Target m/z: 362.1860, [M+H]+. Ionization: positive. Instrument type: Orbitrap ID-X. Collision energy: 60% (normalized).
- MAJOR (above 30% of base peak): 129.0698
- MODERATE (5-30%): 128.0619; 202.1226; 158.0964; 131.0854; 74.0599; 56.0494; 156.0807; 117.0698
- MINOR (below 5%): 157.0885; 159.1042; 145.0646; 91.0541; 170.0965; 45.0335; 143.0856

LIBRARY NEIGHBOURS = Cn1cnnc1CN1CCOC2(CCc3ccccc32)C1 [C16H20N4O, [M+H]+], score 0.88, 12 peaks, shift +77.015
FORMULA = C22H23N3O2
SMILES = Cc1ccccc1-c1noc(CN2CCOC3(CCc4ccccc43)C2)n1
NAME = 4'-{[3-(2-methylphenyl)-1,2,4-oxadiazol-5-yl]methyl}-2,3-dihydrospiro[indene-1,2'-morpholine]
